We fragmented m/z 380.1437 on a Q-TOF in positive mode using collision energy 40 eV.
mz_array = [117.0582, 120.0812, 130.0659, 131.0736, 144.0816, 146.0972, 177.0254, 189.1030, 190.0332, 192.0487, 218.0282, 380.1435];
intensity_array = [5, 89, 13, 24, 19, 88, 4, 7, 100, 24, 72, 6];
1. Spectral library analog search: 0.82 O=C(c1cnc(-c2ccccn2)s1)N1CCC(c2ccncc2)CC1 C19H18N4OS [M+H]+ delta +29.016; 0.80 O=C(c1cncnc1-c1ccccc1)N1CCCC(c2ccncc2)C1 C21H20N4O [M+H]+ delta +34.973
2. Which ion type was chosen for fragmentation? [M+H]+
3. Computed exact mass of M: 379.1354
4. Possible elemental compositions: C16H24F3N3S2 (+0.1 ppm), C21H21N3O2S (+2.6 ppm), C13H28F2NO5PS (-7.8 ppm), C15H26NO8P (-8.4 ppm), C17H17N9S (+9.7 ppm); 108 CHNOPSFCl formulas within 10 ppm
5. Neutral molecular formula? C21H21N3O2S
6. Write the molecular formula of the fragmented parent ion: C21H22N3O2S+
7. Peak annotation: 218.0282 C11H8NO2S+; 192.0487 C10H10NOS+; 190.0332 C10H8NOS+; 146.0972 C10H12N+; 144.0816 C10H10N+; 131.0736 C9H9N+; 130.0659 C9H8N+; 120.0812 C8H10N+
8. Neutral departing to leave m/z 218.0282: C10H14N2
9. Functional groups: amide, methoxy, benzene ring, pyridine, piperidine, thiazole
10. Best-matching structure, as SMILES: COc1ccc(-c2ncc(C(=O)N3CCCC(c4ccncc4)C3)s2)cc1
